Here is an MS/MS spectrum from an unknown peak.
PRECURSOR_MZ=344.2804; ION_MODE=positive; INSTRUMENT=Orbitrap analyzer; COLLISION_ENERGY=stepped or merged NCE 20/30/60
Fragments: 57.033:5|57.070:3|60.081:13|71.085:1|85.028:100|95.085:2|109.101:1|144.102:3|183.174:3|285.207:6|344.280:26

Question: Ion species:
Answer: [M]+
Question: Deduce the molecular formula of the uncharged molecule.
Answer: C19H38NO4+
Question: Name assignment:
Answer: Lauroylcarnitine
Question: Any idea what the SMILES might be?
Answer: CCCCCCCCCCCC(=O)OC(CC(=O)O)C[N+](C)(C)C
